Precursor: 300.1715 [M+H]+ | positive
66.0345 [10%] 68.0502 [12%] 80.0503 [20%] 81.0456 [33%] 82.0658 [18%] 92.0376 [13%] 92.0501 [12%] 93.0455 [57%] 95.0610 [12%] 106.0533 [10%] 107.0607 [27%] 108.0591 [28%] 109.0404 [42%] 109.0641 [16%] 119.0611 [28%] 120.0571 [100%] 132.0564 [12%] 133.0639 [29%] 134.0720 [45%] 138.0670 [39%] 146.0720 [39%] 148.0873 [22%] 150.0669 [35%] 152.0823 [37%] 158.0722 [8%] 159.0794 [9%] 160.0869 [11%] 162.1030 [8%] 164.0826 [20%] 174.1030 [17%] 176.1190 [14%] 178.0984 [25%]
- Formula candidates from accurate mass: C12H24F3N3S (-0.3 ppm), C17H21N3O2 (+2.8 ppm), C9H25N5O4S (+5.0 ppm), C12H19F2N7 (-9.3 ppm); 21 CHNOPSFCl formulas within 10 ppm
- Predicted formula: C17H21N3O2
- How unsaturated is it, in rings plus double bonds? 9
- Structure, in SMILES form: Cc1ccc(OC2CCN(c3nccc(CO)n3)CC2)cc1
- MS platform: Bruker timsTOF Pro 2
- CE: 60 eV
- Collision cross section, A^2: 179.5
